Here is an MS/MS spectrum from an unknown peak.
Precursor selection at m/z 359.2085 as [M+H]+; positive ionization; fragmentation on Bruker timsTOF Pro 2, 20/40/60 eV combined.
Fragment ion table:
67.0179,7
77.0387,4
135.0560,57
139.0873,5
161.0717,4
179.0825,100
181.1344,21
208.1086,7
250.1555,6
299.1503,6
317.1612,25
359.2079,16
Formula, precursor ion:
C19H27N4O3+
Which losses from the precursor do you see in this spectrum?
C3H6 (propene) to 317.1612
What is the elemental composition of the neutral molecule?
C19H26N4O3
What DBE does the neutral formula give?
9
Which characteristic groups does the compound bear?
amide, pyrazole
Structure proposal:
CC1Cc2c(C(=O)N(Cc3cc(C4CC4)on3)C(C)C)n[nH]c2C(C)O1
